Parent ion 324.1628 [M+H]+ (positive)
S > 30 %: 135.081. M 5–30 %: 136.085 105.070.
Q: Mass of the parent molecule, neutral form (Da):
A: 323.1555
Q: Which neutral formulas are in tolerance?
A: C17H25NO3S (0.0 ppm), C14H23F2NO5 (+3.4 ppm), C14H24ClF2N3O (-6.4 ppm), C14H27Cl2N3O (+7.4 ppm); 27 CHNOPSFCl formulas within 10 ppm
Q: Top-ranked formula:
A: C17H25NO3S
Q: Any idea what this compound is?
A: N-cyclopentyl-2-[(2-methoxy-5-methylphenyl)methanesulfinyl]propanamide
Q: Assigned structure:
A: COc1ccc(C)cc1CS(=O)C(C)C(=O)NC1CCCC1
Q: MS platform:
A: Bruker timsTOF Pro 2
Q: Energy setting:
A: 20 eV
Q: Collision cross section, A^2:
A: 173.6
